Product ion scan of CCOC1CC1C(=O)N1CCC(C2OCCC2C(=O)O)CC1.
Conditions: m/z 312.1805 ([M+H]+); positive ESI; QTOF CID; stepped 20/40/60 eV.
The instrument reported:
| m/z | rel. int. |
|---|---|
| 85.029 | 62 |
| 134.097 | 9 |
| 135.104 | 9 |
| 182.117 | 14 |
| 198.114 | 6 |
| 200.129 | 57 |
| 238.144 | 23 |
| 266.139 | 69 |
| 312.181 | 100 |
